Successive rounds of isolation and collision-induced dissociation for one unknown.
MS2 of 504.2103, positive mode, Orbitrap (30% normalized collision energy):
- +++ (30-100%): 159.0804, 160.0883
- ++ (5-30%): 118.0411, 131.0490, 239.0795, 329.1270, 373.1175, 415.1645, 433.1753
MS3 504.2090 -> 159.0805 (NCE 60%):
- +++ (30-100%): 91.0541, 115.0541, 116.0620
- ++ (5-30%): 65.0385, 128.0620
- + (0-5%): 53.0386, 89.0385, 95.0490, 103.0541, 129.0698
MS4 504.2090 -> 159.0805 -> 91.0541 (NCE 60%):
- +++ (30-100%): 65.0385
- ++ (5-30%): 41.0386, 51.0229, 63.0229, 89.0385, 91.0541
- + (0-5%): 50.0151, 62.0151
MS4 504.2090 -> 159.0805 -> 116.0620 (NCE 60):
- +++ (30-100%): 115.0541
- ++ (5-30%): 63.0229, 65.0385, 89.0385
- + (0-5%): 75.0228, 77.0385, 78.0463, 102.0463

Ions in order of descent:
C26H29F3N3O4+ -(C15H18F3N3O3)-> C11H11O+ -(C4H4O)-> C7H7+
C26H29F3N3O4+ -(C15H18F3N3O3)-> C11H11O+ -(C2H3O)-> C9H8+
{"adduct": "[M+H]+", "formula": "C26H28F3N3O4", "name": "glucagon receptor antagonists-4", "smiles": "Cc1cc(OC(CCC)c2ccc(C(=O)NCCC(=O)O)cc2)cc(C)c1-n1cc(C(F)(F)F)cn1"}
